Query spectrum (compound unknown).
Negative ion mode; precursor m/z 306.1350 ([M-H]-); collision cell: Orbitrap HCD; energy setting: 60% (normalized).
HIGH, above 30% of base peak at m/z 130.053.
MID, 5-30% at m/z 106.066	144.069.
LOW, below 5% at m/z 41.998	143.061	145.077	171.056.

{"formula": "C17H17N5O", "name": "DDX3-IN-1", "smiles": "Cc1cn(-c2ccc(NC(=O)Nc3ccccc3C)cc2)nn1"}
